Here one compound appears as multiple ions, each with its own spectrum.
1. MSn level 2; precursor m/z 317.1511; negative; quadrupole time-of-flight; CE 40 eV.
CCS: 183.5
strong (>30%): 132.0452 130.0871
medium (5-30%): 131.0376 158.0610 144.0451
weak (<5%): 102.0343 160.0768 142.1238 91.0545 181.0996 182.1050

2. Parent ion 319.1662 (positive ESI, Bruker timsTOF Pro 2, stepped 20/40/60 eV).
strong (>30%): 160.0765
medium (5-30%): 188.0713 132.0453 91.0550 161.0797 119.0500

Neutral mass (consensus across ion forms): 318.1584 from 317.1511 as [M-H]-, 318.1589 from 319.1662 as [M+H]+
formula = C17H22N2O4
fragments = from the [M+H]+ precursor, 188.0713 C11H10NO2+, 160.0765 C10H10NO+, 132.0453 C8H6NO+, 119.0500 C8H7O+, 91.0550 C7H7+
smiles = CC(C)CC(NC(=O)C(C)N1Cc2ccccc2C1=O)C(=O)O
name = (2S)-4-methyl-2-[(2S)-2-(1-oxo-2,3-dihydro-1H-isoindol-2-yl)propanamido]pentanoic acid
